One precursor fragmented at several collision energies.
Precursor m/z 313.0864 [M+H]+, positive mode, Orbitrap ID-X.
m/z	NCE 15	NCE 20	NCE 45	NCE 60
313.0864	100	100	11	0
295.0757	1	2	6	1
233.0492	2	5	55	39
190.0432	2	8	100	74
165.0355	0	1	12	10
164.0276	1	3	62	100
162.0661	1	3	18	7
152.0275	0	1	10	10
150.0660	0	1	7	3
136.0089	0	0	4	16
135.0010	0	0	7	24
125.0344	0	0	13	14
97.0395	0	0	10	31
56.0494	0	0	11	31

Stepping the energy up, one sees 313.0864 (C14H13N6OS+) lose its lead to 164.0276 (C7H6N3S+).
- Which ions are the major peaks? 233.0492 C10H9N4OS+; 190.0432 C9H8N3S+; 165.0355 C7H7N3S+; 164.0276 C7H6N3S+; 162.0661 C8H8N3O+; 152.0275 C6H6N3S+; 136.0089 C6H4N2S+; 135.0010 C6H3N2S+
- Based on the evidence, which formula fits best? C14H12N6OS
- Tentative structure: c1(N2CC(NC(=O)c3cnccn3)C2)ncnc2ccsc12
